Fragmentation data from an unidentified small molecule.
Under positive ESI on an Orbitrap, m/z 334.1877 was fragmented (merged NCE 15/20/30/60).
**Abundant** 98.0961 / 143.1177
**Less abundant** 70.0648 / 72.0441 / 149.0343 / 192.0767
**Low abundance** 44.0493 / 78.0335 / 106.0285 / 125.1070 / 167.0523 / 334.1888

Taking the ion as [M+H]+, the neutral mass is 334.1877 - 1.0073 = 333.1804 Da.
Within 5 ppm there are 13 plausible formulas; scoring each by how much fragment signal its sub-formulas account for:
C16H23N5O3 +1.0 ppm, 100%
C13H24FN5O4 -2.4 ppm, 75%
C11H24ClN9O +3.6 ppm, 98%
C14H28N3O4P -4.0 ppm, 75%
C10H24N9O2P +4.1 ppm, 76%
Candidate C16H23N5O3 preferred (+1.0 ppm, RDBE 8); candidates such as C11H24ClN9O achieve the same coverage only with more heteroatom kinds.
Diagnostic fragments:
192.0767 C9H10N3O2+, loss of C7H14N2O
149.0343 C7H5N2O2+, loss of C9H19N3O
143.1177 C7H15N2O+, loss of C9H9N3O2
125.1070 C7H13N2+, loss of C9H11N3O3
106.0285 C6H4NO+, loss of C10H20N4O2
98.0961 C6H12N+, loss of C10H12N4O3
78.0335 C5H4N+, loss of C11H20N4O3
72.0441 C3H6NO+, loss of C13H18N4O2
70.0648 C4H8N+, loss of C12H16N4O3
Parts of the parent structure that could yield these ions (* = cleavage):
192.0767 *C(=O)Nc1ccc(C(=O)N(C)C)cn1
149.0343 *C(=O)Nc1ccc(C(*)=O)cn1
143.1177 *NC1CCCN(CC)C1=O
106.0285 *C(=O)c1ccc(*)nc1
Answer: C16H23N5O3, CCN1CCCC(NC(=O)Nc2ccc(C(=O)N(C)C)cn2)C1=O
